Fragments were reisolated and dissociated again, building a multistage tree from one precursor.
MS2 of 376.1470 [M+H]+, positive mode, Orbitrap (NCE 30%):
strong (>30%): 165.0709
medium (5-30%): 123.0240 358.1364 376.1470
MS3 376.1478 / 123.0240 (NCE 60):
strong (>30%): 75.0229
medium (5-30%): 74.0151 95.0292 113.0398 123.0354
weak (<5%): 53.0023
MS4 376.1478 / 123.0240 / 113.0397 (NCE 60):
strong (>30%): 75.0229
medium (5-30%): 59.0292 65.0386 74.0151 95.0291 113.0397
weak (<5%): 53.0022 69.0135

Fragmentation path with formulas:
C21H24ClFNO2+, minus C14H20ClNO gives C7H4FO+
{"formula": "C21H23ClFNO2", "class": "Organooxygen compounds / Carbonyl compounds", "name": "haloperidol", "smiles": "O=C(CCCN1CCC(O)(c2ccc(Cl)cc2)CC1)c1ccc(F)cc1"}
